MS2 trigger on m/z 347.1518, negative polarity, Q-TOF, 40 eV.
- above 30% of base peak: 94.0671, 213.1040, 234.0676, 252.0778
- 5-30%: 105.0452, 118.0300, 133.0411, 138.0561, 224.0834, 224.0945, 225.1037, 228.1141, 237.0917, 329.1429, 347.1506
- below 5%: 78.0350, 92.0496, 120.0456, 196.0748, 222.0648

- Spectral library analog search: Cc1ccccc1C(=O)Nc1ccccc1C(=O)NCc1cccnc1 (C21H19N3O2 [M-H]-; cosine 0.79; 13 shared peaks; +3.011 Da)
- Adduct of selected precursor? [M-H]-
- Which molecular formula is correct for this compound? C20H20N4O2
- Top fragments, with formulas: 252.0778 C14H10N3O2-, 234.0676 C14H8N3O-, 213.1040 C13H13N2O-, 118.0300 C7H4NO-, 94.0671 C6H8N-
- Give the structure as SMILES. c1(C)ccc(C(=O)Nc2ccccc2C(=O)NCc2cccnc2)n1C
